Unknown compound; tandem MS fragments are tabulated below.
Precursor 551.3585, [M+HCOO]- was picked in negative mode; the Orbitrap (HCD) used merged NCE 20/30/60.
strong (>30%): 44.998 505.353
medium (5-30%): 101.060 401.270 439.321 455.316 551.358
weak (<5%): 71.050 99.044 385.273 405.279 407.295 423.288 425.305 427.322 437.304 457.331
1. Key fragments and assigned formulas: 505.353 C30H49O6-; 455.316 C29H43O4-; 439.321 C29H43O3-; 401.270 C25H37O4-; 101.060 C5H9O2-
2. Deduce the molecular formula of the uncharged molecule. C30H50O6
3. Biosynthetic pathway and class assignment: Terpenoids / Triterpenoids
4. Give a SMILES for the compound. CC1(C)CC2C3=CCC4C5(C)CCC(O)C(C)(CO)C5CCC4(C)C3(C)CC(O)C2(CO)C(O)C1O
5. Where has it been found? Gymnema sylvestre, Camellia sasanqua, Camellia oleifera, Aesculus indica, among others
